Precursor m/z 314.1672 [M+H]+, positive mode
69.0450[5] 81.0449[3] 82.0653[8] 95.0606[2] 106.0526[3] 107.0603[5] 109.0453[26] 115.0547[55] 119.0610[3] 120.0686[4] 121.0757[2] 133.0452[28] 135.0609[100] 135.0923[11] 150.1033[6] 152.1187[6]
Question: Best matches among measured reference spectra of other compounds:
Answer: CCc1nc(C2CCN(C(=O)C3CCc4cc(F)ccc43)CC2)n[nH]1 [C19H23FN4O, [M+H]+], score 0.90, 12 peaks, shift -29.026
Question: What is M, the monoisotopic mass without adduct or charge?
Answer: 313.1590
Question: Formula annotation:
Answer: C18H20FN3O
Question: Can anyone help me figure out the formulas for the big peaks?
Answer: 135.0609 C9H8F+; 133.0452 C9H6F+; 115.0547 C9H7+; 109.0453 C7H6F+; 82.0653 C5H8N+
Question: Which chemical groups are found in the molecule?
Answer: amide; benzene ring; piperidine; imidazole; aryl fluoride
Question: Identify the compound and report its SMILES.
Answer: O=C(C1CCc2cc(F)ccc21)N1CCC(c2ncc[nH]2)CC1
Question: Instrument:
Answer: Bruker timsTOF Pro 2
Question: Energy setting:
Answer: 60 eV
Question: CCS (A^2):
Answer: 169.5
